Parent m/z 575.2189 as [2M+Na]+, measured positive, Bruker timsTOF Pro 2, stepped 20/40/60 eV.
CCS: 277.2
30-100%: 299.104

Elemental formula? C11H20N2O4S
